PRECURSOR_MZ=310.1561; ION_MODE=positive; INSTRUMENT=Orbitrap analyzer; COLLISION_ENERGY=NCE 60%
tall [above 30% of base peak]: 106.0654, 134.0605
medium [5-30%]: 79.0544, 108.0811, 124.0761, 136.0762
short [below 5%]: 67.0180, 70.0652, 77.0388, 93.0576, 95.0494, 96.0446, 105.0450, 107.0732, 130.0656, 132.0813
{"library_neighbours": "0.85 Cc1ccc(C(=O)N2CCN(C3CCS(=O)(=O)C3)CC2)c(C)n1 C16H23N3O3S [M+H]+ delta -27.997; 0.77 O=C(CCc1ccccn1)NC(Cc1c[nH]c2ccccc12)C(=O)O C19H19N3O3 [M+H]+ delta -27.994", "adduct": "[M+H]+", "candidate_formulas": "C11H19N9S (+1.3 ppm), C8H20FN9OS (-2.4 ppm), C17H24ClNO2 (-2.4 ppm), C18H19N3O2 (+3.5 ppm), C12H21F2N3O4 (-3.8 ppm); 14 CHNOPSFCl formulas within 5 ppm", "formula": "C18H19N3O2", "smiles": "c1cc(C)nc(C)c1C(=O)N1Cc2ccccc2CC1C(N)=O"}
